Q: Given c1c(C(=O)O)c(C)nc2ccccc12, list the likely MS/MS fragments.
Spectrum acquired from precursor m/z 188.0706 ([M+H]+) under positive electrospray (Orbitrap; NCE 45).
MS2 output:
high (above 30% of base peak): 188.071 [C11H10NO2+],144.081 [C10H10N+],142.065 [C10H8N+],115.054. mid (5-30%): 170.060 [C11H8NO+],146.060 [C9H8NO+],143.073 [C10H9N+]. low (below 5%): 128.049 [C9H6N+],103.054.
